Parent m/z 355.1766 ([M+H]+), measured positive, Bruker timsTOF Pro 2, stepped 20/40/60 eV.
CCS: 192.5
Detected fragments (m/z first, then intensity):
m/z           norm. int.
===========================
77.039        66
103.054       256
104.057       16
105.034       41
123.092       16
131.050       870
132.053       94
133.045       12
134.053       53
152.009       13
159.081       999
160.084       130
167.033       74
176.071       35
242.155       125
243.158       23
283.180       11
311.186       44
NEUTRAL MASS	354.1692
PRECURSOR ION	C19H23N4O3+
FRAGMENTS	311.186 C18H23N4O+; 242.155 C16H20NO+; 167.033 C9H3N4+; 159.081 C11H11O+; 131.050 C9H7O+; 105.034 C7H5O+; 103.054 C8H7+; 77.039 C6H5+
NEUTRAL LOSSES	CO2 (carbon dioxide) to 311.186
DIAGNOSTIC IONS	105.034 = benzoyl; 77.039 = phenyl
FORMULA	C19H22N4O3
RDBE	11
GROUPS	carboxylic acid; amide; benzene ring; piperidine
SMILES	O=C(O)c1cn(C2CCN(C(=O)c3ccc(C4CCC4)cc3)CC2)nn1
